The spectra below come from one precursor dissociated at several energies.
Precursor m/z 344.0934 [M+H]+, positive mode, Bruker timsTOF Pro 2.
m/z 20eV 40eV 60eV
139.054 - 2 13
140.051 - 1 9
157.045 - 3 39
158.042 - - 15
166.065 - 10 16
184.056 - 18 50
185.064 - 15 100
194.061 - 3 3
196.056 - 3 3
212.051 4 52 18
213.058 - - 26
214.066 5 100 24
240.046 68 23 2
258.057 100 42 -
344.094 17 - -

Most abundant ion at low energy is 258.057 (C14H9FNO3+); at high energy it is 185.064 (C12H8FN+).
Question: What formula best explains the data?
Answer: C18H14FNO5
Question: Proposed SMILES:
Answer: CC(CC(=O)O)OC(=O)c1ccc2noc(-c3ccc(F)cc3)c2c1
